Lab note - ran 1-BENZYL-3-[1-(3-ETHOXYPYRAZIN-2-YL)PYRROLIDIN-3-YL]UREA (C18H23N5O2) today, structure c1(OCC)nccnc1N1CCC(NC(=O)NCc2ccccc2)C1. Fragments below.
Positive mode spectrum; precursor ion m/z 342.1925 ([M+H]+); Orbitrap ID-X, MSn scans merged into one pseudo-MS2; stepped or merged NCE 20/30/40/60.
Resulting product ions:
- 342.192=17 "C18H24N5O2+"
- 235.119=100 "C11H15N4O2+"
- 209.140=84 "C10H17N4O+"
- 207.088=35 "C9H11N4O2+"
- 192.113=44 "C10H14N3O+"
- 181.108=20 "C8H13N4O+"
- 164.082=63 "C8H10N3O+"
- 162.066=6 "C8H8N3O+"
- 152.082=6 "C7H10N3O+"
- 149.058=4 "C7H7N3O+"
- 147.055=6 "C8H7N2O+"
- 136.050=8 "C6H6N3O+"
- 135.055=7 "C7H7N2O+"
- 124.050=7 "C5H6N3O+"
- 119.060=5 "C7H7N2+"
- 97.040=12 "C4H5N2O+"
- 91.054=17 "C7H7+"
- 69.045=6 "C3H5N2+"
- 68.049=6 "C4H6N+"
- 68.013=6 "C3H2NO+"
